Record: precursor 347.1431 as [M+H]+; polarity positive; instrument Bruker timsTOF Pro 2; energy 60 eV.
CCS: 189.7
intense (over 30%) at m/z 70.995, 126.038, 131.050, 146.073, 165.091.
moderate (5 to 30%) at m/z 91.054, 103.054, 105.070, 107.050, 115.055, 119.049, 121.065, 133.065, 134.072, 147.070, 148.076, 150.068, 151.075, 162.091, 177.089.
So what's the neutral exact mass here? 346.1351. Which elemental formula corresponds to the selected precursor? C18H23N2O3S+. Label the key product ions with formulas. 165.091 C10H13O2+; 146.073 C10H10O+; 126.038 C6H8NS+. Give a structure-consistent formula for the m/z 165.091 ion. C10H13O2+. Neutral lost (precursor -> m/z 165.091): C8H10N2OS. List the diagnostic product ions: 121.065 = methoxybenzyl, 91.054 = benzyl/tropylium. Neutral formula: C18H22N2O3S. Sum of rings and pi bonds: 9. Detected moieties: amide, methoxy, benzene ring, thiazole. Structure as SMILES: c1sc(CC)nc1CC(=O)N1CCc2cc(OC)c(OC)cc2C1. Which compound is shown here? 1-(6,7-dimethoxy-1,2,3,4-tetrahydroisoquinolin-2-yl)-2-(2-ethyl-1,3-thiazol-4-yl)ethan-1-one.
